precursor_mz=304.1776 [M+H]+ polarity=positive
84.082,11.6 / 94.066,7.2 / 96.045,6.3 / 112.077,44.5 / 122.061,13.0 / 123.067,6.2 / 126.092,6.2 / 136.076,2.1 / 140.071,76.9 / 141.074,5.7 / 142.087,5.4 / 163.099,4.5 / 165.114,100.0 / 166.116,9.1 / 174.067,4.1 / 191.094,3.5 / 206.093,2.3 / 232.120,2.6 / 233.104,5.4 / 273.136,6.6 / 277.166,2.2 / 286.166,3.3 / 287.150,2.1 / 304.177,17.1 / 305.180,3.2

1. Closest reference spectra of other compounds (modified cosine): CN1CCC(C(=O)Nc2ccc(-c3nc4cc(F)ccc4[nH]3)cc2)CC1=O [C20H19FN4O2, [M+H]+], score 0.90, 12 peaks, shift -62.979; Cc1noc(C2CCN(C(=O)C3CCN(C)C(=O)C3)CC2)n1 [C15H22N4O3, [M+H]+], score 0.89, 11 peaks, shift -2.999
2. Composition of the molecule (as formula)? C15H21N5O2
3. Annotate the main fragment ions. 165.114 C8H13N4+, 140.071 C7H10NO2+, 112.077 C6H10NO+
4. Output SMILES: CN1CCC(C(=O)Nc2cncnc2N2CCCC2)CC1=O
5. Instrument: Bruker timsTOF Pro 2
6. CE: 40 eV
7. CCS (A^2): 170.1
